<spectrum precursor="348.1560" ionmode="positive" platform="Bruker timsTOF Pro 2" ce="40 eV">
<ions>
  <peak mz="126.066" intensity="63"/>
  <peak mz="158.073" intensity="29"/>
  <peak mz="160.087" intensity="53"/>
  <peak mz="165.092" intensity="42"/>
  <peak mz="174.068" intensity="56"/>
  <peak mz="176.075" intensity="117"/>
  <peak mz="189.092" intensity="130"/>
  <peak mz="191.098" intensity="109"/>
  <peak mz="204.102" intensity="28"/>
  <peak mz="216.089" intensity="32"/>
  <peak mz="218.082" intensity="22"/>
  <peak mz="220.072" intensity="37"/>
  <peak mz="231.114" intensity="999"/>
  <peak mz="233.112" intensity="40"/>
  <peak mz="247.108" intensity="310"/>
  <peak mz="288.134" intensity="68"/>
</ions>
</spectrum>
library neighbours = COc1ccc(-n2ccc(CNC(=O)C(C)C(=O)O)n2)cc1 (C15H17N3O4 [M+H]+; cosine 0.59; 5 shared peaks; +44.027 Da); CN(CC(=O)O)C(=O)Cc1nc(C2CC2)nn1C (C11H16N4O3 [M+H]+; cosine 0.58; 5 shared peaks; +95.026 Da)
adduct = [M+H]+
neutral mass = 347.1481
formula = C17H21N3O5
fragments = 288.134 C15H18N3O3+; 189.092 C12H13O2+; 174.068 C9H8N3O+; 165.092 C10H13O2+; 126.066 C5H8N3O+
neutral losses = C2H4O2 (acetic acid) to 288.134
smiles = OC(=O)CC1c2cc(OC)c(OC)cc2CCN1Cc1nonc1C
